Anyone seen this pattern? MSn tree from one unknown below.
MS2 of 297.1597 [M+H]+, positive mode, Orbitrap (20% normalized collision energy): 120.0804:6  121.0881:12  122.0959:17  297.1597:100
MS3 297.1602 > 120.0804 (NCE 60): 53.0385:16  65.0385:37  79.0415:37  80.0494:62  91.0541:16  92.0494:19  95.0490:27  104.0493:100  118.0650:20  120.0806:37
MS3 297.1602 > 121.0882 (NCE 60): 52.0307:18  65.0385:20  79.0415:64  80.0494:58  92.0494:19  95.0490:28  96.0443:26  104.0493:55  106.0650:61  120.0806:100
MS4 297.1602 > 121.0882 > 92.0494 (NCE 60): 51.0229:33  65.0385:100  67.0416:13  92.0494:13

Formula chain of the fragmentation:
C18H21N2O2+ -(C10H11NO2)-> C8H10N+
C18H21N2O2+ -(C10H10NO2)-> C8H11N+ -(C2H5)-> C6H6N+
formula	C18H20N2O2
smiles	COc1ccc2c(c1)CCN2C(=O)C(C)(C)c1cccnc1
